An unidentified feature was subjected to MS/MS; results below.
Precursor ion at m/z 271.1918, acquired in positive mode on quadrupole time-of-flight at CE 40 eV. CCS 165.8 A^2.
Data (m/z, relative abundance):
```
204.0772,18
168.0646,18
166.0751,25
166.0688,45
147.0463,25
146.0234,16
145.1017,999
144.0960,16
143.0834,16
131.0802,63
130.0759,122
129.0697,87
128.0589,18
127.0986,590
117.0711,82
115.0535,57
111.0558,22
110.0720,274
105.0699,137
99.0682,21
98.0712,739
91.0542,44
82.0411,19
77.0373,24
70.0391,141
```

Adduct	[M+H]+
Neutral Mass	270.1844
Precursor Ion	C16H23N4+
Formula	C16H22N4
Smiles	CCn1cnnc1CNC1c2cc(C)ccc2CC1C
